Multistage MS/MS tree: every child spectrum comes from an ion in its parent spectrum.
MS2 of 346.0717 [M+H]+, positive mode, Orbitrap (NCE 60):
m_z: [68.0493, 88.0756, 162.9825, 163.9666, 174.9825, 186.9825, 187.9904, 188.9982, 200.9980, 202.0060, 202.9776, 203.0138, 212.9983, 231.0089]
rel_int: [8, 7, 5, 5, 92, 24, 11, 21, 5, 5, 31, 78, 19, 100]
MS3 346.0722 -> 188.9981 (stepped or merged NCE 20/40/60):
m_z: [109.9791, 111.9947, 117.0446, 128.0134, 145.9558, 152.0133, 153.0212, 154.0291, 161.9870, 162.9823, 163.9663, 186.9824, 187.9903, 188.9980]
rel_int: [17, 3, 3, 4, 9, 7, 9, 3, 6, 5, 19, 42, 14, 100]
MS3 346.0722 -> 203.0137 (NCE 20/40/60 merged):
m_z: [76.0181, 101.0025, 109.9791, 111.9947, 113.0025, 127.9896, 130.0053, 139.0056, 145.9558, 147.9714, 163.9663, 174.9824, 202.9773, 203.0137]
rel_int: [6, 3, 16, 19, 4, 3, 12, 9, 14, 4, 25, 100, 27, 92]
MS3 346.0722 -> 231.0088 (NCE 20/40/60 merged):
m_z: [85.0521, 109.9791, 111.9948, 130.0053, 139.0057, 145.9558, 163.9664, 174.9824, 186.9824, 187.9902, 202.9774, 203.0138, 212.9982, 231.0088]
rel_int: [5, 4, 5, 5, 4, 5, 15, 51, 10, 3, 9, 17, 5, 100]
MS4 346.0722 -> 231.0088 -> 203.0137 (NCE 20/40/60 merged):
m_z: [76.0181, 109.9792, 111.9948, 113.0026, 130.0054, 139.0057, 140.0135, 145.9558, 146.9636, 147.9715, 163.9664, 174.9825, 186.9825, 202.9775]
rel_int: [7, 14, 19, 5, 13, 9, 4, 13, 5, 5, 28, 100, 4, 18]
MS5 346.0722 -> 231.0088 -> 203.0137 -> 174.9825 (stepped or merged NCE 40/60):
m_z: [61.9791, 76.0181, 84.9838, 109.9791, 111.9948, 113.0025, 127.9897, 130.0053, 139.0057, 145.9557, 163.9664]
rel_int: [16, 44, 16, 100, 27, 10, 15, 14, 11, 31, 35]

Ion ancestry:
C14H18Cl2N3O3+ -(C7H11NO3)-> C7H7Cl2N2+
C14H18Cl2N3O3+ -(C6H9NO3)-> C8H9Cl2N2+
C14H18Cl2N3O3+ -(C5H9NO2)-> C9H9Cl2N2O+ -(CO)-> C8H9Cl2N2+ -(C2H4)-> C6H5Cl2N2+
MolecularFormula: C14H17Cl2N3O3. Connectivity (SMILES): Clc1cc(Cl)cnc1N1CCOC(C(=O)N2CCOCC2)C1.
